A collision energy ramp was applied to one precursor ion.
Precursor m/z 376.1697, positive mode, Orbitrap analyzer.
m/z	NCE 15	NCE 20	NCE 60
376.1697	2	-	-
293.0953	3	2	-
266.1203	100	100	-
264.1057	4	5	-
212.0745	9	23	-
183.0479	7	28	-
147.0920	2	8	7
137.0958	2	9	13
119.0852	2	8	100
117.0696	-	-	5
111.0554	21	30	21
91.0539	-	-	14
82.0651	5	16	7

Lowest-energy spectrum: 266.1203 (C14H20NO2S+) on top. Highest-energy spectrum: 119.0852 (C9H11+) on top.
ADDUCT	[M+H]+
FRAGMENTS	266.1203 C14H20NO2S+; 212.0745 C10H14NO2S+; 183.0479 C9H11O2S+; 119.0852 C9H11+; 111.0554 C5H7N2O+; 82.0651 C5H8N+
FORMULA	C19H25N3O3S
SMILES	Cc1cnc(OC2CCN(S(=O)(=O)c3c(C)cc(C)cc3C)CC2)nc1
